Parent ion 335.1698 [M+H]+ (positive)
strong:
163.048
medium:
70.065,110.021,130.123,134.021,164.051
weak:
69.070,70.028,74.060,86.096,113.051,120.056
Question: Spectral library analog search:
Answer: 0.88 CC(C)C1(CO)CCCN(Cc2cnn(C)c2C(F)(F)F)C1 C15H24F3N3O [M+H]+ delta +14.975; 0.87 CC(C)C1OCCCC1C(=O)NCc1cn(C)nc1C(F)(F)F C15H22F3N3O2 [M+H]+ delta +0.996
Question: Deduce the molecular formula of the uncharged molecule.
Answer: C14H21F3N4O2
Question: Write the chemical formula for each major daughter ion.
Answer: 163.048 C6H6F3N2+; 134.021 C5H3F3N+; 130.123 C7H16NO+; 120.056 C6H6N3+; 113.051 C5H6FN2+; 70.065 C4H8N+; 69.070 C5H9+
Question: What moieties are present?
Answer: urea, morpholine, pyrazole, trifluoromethyl
Question: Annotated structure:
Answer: CCC1(C)CN(C(=O)NCc2cn(C)nc2C(F)(F)F)CCO1
Question: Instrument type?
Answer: Bruker timsTOF Pro 2
Question: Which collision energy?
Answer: 60 eV
Question: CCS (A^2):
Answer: 173.0
